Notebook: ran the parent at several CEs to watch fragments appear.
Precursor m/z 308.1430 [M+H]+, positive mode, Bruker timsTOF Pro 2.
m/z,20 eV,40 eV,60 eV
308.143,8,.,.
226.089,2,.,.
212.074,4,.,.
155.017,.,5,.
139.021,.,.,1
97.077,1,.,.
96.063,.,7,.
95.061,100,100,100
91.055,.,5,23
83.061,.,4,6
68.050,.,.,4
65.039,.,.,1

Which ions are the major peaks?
95.061 C5H7N2+; 91.055 C7H7+
Formula:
C15H21N3O2S
Give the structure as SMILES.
O=S(=O)(CC(C)NCc1ccnn1C)c1ccc(C)cc1
What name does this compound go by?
[(1-methyl-1H-pyrazol-5-yl)methyl][1-(4-methylbenzenesulfonyl)propan-2-yl]amine
